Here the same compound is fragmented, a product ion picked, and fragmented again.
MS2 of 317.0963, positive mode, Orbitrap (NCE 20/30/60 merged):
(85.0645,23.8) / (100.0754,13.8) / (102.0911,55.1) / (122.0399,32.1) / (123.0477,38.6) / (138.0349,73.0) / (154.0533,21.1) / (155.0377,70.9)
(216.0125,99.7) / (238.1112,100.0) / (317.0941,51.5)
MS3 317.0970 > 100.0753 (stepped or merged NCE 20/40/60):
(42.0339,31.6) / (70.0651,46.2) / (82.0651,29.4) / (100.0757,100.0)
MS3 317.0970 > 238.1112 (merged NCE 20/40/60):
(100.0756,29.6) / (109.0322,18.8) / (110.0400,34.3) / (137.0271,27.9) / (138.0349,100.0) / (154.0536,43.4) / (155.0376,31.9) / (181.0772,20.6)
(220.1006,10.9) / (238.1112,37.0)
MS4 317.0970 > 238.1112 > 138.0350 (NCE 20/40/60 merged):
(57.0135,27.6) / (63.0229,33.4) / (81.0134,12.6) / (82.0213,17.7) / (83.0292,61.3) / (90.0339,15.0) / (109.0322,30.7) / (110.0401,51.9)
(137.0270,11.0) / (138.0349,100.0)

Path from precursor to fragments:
C13H18FN2O4S+ -(C8H8FNO3S)-> C5H10NO+
C13H18FN2O4S+ -(CH3O2S)-> C12H15FN2O2+ -(C5H10NO)-> C7H5FNO+
Selected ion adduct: [M+H]+. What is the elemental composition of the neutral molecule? C13H17FN2O4S. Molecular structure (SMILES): CS(=O)(=O)Nc1ccc(F)cc1C(=O)NC1CCOCC1.
